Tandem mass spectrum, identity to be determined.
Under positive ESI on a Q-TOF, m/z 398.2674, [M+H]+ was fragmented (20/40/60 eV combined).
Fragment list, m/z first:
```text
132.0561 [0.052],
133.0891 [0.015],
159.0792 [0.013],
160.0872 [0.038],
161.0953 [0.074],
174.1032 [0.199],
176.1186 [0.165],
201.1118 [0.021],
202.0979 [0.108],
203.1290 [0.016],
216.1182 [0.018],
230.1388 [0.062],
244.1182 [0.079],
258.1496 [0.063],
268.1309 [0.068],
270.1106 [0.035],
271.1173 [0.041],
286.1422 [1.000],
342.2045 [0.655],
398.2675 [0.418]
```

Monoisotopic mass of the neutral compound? 397.2590
Which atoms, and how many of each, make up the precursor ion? C21H32N7O+
What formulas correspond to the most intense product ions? 342.2045 C17H24N7O+, 286.1422 C13H16N7O+, 174.1032 C10H12N3+
Fragment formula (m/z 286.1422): C13H16N7O+
What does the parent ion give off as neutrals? C4H8 (butene) to 342.2045
What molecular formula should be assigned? C21H31N7O
Rings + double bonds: 10
What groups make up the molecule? amide; pyridine; pyrazole
Give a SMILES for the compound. Cc1nn(C(C)(C)C)c2nc(C(C)C)cc(C(=O)Nc3ncnn3C(C)(C)C)c12
